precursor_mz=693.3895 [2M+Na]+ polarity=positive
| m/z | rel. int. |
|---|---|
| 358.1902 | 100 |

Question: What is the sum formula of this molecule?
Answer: C21H25N3O
Question: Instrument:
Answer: Bruker timsTOF Pro 2
Question: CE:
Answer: 20/40/60 eV combined
Question: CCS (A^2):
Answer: 253.6
